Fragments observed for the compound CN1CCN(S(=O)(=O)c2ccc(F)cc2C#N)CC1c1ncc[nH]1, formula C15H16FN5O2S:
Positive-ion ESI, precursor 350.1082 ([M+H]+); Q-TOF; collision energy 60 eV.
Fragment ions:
• 68.050 (3)
• 69.045 (35)
• 70.066 (4)
• 81.045 (4)
• 82.053 (18)
• 83.060 (8)
• 96.069 (9)
• 97.077 (100)
• 122.072 (3)
• 134.041 (9)
• 175.067 (3)
• 186.059 (3)
CCS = 172.7
